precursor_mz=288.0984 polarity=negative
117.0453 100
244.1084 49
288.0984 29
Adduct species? [M-H]-
Monoisotopic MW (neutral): 289.1063
Candidate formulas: C10H19F3NO3P (+0.7 ppm), C14H15N3O4 (-2.0 ppm), C7H21ClN5O3P (-4.8 ppm); 13 CHNOPSFCl formulas within 5 ppm
Identify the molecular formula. C14H15N3O4
What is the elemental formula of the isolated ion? C14H14N3O4-
Which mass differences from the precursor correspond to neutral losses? CO2 (carbon dioxide) to 244.1084
Translate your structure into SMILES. O=C(NC1(C(=O)O)CCOCC1)c1cn2ccccc2n1
Instrument: Orbitrap ID-X
CE: NCE 30
